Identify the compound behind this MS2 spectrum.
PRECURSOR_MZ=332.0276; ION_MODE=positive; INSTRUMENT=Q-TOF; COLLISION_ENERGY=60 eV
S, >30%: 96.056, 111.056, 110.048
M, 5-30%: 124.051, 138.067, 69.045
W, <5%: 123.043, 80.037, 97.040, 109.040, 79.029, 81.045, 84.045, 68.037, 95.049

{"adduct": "[M+H]+", "formula": "C12H11ClFN3O3S", "smiles": "COc1cnc(N(C)S(=O)(=O)c2cccc(Cl)c2F)nc1"}
